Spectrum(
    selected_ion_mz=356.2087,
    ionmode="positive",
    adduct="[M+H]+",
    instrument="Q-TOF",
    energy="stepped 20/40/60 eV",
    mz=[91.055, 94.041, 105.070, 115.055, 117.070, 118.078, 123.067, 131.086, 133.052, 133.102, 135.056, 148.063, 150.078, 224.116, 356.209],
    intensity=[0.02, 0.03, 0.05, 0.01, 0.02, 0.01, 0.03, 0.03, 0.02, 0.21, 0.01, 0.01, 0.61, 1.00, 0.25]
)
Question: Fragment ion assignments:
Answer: 224.116 C9H14N5O2+, 150.078 C6H8N5+, 133.102 C10H13+, 131.086 C10H11+, 105.070 C8H9+
Question: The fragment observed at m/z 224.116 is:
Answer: C9H14N5O2+
Question: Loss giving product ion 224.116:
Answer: C10H12
Question: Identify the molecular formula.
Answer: C19H25N5O2
Question: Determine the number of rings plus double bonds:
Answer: 10
Question: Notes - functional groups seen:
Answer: alcohol, aniline nitrogen, benzene ring, imidazole, pyrimidine
Question: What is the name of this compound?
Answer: 2-(6-{[1-(2,5-dimethylphenyl)ethyl](methyl)amino}-9H-purin-9-yl)propane-1,3-diol
Question: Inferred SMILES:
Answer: c1(C(C)N(C)c2ncnc3c2ncn3C(CO)CO)cc(C)ccc1C
